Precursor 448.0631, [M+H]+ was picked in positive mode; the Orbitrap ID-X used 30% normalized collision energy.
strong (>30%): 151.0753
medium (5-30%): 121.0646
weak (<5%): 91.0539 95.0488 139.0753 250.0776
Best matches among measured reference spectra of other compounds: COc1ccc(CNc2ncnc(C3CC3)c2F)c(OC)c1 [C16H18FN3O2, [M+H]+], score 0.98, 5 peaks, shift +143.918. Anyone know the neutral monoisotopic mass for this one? 447.0559. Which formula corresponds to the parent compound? C19H17N3O6S2. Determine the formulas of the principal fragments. 250.0776 C12H14N2O2S+; 151.0753 C9H11O2+; 121.0646 C8H9O+; 91.0539 C7H7+. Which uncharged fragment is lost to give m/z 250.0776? C7H4NO4S. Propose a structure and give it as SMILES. COc1ccc(CN(c2nccs2)S(=O)(=O)c2ccc3[nH]c(=O)oc3c2)c(OC)c1.
